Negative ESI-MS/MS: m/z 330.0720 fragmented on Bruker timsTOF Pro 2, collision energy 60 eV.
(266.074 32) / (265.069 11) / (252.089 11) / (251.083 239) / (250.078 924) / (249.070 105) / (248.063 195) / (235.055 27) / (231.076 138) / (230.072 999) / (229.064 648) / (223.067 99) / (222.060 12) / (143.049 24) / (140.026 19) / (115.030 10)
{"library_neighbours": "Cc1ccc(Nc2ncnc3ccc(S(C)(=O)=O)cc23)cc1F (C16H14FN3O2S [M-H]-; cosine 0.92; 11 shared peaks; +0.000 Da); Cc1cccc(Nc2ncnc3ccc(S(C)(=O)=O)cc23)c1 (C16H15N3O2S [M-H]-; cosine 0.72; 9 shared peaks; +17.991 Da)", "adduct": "[M-H]-", "neutral_mass": "331.0791", "formula": "C16H14FN3O2S", "precursor_ion": "C16H13FN3O2S-", "fragments": "250.078 C15H9FN3-, 230.072 C15H8N3-, 223.067 C14H8FN2-", "smiles": "Cc1cc(Nc2ncnc3ccc(S(C)(=O)=O)cc23)ccc1F"}
